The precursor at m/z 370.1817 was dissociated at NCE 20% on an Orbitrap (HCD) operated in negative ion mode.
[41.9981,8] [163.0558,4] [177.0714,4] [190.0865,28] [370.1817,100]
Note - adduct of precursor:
[M-H]-
Best-fit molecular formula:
C22H26FNO3
Major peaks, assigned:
190.0865 C11H12NO2-, 41.9981 CNO-
Write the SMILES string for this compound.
C1CC(C(=O)NCC(O)c2cc(C)cc(C)c2)(c2ccc(F)cc2)CCO1
